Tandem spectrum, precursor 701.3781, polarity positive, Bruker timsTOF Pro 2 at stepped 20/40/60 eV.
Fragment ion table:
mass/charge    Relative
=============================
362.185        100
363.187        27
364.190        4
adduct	[2M+Na]+
formula	C20H25N3O2
fragments	362.185 C20H25N3NaO2+
